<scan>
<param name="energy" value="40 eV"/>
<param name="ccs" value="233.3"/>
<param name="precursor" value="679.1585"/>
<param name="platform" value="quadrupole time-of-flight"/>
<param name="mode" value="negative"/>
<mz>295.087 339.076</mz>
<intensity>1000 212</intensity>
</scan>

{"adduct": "[2M-H]-", "formula": "C13H16N4O5S", "smiles": "C1OCCN(S(=O)(=O)c2cnc3c(cnn3C)c2)C1CC(=O)O"}
